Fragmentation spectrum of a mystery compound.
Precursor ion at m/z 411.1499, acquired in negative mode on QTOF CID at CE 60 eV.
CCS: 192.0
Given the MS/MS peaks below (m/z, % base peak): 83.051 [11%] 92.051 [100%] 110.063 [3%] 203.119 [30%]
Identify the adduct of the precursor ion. [M-H]-. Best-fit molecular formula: C21H24N4O3S. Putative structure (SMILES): c1cccc(NC(=O)C2CCCN(C(=O)Cc3csc(N4CCCC4=O)n3)C2)c1.
